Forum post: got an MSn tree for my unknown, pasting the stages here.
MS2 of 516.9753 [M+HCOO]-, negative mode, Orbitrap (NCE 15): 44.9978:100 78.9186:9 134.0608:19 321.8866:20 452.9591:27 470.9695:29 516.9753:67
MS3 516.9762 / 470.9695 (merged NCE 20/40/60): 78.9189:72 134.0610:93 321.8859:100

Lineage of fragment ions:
C22H19Br2N2O3-, minus CH2O2 gives C21H17Br2N2O-
{"formula": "C21H18Br2N2O", "smiles": "c1c(Br)ccc2c1c1cc(Br)ccc1n2CC(O)CNc1ccccc1", "name": "P7C3"}
